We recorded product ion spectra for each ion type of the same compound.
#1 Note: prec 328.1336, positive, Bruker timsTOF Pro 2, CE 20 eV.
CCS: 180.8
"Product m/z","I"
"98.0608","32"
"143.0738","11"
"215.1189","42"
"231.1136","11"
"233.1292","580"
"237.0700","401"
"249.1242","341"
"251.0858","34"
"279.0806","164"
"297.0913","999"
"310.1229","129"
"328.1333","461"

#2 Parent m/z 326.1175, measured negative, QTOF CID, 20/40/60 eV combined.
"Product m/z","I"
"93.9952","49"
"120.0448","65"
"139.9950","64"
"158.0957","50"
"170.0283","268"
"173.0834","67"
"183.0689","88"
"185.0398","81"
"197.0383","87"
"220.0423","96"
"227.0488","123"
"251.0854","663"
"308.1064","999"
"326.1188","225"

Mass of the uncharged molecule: 327.1263 from 328.1336 as [M+H]+, 327.1248 from 326.1175 as [M-H]-.
What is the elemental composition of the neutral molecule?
C14H21N3O4S
Which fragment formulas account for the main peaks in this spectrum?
from the [M+H]+ precursor, 310.1229 C14H20N3O3S+, 297.0913 C13H17N2O4S+, 279.0806 C13H15N2O3S+, 237.0700 C11H13N2O2S+, 233.1292 C13H17N2O2+
Candidate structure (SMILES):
CNC(=O)CC1CN(c2ccc(S(=O)(=O)NC)cc2)CC1O
